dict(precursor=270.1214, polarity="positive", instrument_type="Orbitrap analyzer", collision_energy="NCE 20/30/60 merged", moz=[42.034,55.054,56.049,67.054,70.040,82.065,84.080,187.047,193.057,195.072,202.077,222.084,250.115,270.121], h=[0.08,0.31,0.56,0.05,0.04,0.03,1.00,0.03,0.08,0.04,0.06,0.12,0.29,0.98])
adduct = [M+H]+
neutral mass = 269.1140
precursor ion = C13H15F3N3+
fragments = 84.080 C5H10N+; 56.049 C3H6N+; 55.054 C4H7+
diagnostic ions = 84.080 = tetrahydropyridinium (piperidine type)
formula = C13H14F3N3
rdbe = 7
groups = secondary amine; benzene ring; piperidine; imidazole; trifluoromethyl
smiles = FC(F)(F)c1nc2ccccc2n1C1CCNCC1
